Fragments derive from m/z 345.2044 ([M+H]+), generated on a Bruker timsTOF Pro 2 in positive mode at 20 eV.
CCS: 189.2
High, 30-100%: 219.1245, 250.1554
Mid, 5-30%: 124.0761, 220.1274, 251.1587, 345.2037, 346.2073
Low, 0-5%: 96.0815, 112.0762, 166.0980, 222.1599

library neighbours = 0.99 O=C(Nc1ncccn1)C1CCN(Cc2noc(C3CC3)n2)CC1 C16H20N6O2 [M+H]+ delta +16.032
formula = C17H24N6O2
precursor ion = C17H25N6O2+
smiles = CCCCc1nc(CN2CCC(C(=O)Nc3ncccn3)CC2)no1
